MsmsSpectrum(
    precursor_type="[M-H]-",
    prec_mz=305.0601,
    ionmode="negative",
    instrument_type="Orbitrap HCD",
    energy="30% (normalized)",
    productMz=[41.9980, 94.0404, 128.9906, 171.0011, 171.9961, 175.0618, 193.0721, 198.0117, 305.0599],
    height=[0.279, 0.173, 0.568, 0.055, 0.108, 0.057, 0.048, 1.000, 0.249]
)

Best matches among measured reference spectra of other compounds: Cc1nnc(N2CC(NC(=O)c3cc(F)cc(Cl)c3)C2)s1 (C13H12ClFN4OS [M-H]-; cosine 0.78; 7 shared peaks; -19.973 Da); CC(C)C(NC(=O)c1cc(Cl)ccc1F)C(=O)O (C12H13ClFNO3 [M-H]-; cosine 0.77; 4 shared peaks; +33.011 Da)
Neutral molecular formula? C14H12ClFN4O
Neutral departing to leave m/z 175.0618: C6H4ClF
Peaks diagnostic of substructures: 41.9980 = cyanate
Deduced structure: O=C(NC1CN(c2cnccn2)C1)c1cc(F)cc(Cl)c1
Library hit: 3-chloro-5-fluoro-N-[1-(pyrazin-2-yl)azetidin-3-yl]benzamide
